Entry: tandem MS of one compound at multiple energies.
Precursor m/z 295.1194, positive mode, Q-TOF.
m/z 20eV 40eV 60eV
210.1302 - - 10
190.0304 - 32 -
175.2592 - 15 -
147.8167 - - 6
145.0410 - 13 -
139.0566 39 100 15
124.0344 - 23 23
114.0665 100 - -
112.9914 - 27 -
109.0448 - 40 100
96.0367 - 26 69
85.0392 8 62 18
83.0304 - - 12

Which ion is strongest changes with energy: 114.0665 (C4H8N3O+) at the low end, 109.0448 (C7H6F+) at the high end.
Anyone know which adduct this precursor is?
[M+H]+
For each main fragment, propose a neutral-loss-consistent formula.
139.0566 C8H8FO+; 124.0344 C7H5FO+; 114.0665 C4H8N3O+; 109.0448 C7H6F+; 96.0367 C6H5F+; 85.0392 C3H5N2O+; 83.0304 C5H4F+
Formula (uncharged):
C13H15FN4O3
Can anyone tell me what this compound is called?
1-[(3-fluoro-5-methoxyphenyl)methyl]-3-[(3-methyl-1,2,4-oxadiazol-5-yl)methyl]urea
Output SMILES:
COc1cc(F)cc(CNC(=O)NCc2nc(C)no2)c1
